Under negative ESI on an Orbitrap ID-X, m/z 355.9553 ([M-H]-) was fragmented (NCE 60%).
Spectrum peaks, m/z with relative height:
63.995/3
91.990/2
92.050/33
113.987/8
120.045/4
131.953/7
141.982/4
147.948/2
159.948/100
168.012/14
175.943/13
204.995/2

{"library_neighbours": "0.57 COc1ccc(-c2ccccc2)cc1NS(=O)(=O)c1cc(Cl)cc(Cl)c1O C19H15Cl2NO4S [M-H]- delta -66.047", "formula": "C14H9Cl2NO4S", "precursor_ion": "C14H8Cl2NO4S-", "fragments": "168.012 C7H6NO2S-, 120.045 C7H6NO-, 92.050 C6H6N-", "smiles": "O=C(c1cc(Cl)c(O)c(Cl)c1)N1CS(=O)(=O)c2ccccc21", "name": "Dotinurad"}
